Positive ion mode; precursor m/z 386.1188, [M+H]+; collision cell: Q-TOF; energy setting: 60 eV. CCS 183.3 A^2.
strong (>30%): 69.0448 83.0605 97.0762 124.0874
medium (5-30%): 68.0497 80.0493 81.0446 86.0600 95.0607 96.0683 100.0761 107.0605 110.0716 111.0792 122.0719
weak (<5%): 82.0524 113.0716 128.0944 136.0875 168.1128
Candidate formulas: C16H20FN3O5S (+2.0 ppm), C12H24F4NO4PS (+4.0 ppm), C16H15N7O5 (-5.0 ppm), C16H21ClFN5OS (-6.3 ppm), C14H28NO5PS2 (-8.1 ppm); 134 CHNOPSFCl formulas within 10 ppm. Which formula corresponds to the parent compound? C16H20FN3O5S. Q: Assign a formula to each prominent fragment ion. 124.0874 C6H10N3+, 107.0605 C6H7N2+, 97.0762 C5H9N2+, 96.0683 C5H8N2+, 95.0607 C5H7N2+. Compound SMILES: COCCn1nc(C)c(NS(=O)(=O)c2cc(F)c(C)c(C(=O)O)c2)c1C.
